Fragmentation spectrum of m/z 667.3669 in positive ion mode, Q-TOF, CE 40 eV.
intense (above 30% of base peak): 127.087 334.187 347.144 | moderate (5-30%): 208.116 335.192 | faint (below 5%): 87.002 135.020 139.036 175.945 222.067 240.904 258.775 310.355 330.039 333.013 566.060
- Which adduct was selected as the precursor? [2M+H]+
- Exact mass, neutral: 333.1801
- Formula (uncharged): C16H23N5O3
- Main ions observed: 334.187 C16H24N5O3+, 135.020 C6H3N2O2+, 127.087 C6H11N2O+
- Please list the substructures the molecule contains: amide; tertiary amine
- SMILES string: CC(C)C(NC(=O)c1cc(CN(C)C)on1)c1nc(C2CC2)no1
